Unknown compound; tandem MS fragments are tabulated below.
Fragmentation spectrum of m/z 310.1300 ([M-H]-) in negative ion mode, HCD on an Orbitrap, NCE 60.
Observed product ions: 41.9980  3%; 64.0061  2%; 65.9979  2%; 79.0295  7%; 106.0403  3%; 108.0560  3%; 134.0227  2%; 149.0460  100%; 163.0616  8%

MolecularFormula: C16H17N5O2
Assigned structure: Cc1ccc(NC(=O)Cn2cnc3c(cnn3C)c2=O)cc1C
